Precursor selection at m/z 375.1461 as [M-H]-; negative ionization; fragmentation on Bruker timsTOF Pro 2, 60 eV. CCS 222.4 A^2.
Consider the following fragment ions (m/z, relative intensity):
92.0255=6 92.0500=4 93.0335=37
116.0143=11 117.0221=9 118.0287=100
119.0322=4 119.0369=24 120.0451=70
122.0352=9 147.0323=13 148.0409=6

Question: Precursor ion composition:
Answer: C21H19N4O3-
Question: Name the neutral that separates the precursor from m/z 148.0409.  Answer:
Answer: C13H13N3O
Question: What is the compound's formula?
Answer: C21H20N4O3
Question: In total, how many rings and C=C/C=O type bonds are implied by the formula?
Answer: 14
Question: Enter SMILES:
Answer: c1c(C)cc(C)cc1-n1nc(NC(=O)c2ccc3c(c2)OCC(=O)N3)cc1C
